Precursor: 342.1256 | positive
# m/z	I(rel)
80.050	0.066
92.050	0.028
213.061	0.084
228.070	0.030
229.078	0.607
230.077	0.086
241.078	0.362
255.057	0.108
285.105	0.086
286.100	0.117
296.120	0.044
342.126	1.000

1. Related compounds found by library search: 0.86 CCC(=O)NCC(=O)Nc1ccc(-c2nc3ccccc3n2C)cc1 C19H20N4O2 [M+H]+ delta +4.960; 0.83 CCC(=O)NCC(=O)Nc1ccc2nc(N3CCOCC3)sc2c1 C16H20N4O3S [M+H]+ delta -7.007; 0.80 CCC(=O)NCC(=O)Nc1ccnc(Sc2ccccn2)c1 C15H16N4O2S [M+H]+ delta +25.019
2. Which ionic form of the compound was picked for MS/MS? [M+H]+
3. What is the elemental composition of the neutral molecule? C18H16FN3O3
4. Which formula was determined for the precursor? C18H17FN3O3+
5. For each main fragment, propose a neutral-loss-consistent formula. 296.120 C17H15FN3O+, 286.100 C15H13FN3O2+, 255.057 C14H8FN2O2+, 241.078 C14H10FN2O+, 229.078 C13H10FN2O+
6. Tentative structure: CCC(=O)NCC(=O)Nc1ccc2nc(-c3ccc(F)cc3)oc2c1
7. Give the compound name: N-({[2-(4-fluorophenyl)-1,3-benzoxazol-6-yl]carbamoyl}methyl)propanamide
8. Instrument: Bruker timsTOF Pro 2
9. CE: stepped 20/40/60 eV
10. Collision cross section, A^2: 186.1
